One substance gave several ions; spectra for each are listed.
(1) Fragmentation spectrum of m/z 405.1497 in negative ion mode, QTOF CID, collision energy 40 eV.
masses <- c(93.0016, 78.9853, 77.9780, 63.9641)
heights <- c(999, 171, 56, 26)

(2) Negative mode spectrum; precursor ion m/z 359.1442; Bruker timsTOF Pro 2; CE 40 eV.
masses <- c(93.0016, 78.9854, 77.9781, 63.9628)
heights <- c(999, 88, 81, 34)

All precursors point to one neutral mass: 360.1515 from 405.1497 as [M+HCOO]-, 360.1515 from 359.1442 as [M-H]-.
Question: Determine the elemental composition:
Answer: C19H24N2O3S
Question: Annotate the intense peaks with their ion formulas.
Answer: from the [M+HCOO]- precursor, 93.0016 C2H5O2S-; 78.9853 CH3O2S-; 77.9780 CH2O2S-
Question: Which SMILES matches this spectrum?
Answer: C1CN(C(=O)NCCS(C)(=O)=O)CCC1c1cccc2ccccc12
Question: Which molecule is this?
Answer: N-(2-methanesulfonylethyl)-4-(naphthalen-1-yl)piperidine-1-carboxamide
